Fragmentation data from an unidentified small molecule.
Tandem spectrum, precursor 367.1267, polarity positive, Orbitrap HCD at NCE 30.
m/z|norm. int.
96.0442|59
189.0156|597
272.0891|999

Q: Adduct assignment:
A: [M+H]+
Q: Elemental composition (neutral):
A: C18H17F3N2O3
Q: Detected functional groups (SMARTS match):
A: amide; benzene ring; pyridine; piperidine; trifluoromethyl
Q: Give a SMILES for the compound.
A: O=C(c1ccc(OC(F)(F)F)cc1)N1CCCC(Oc2ccncc2)C1
Q: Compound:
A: 4-({1-[4-(trifluoromethoxy)benzoyl]piperidin-3-yl}oxy)pyridine
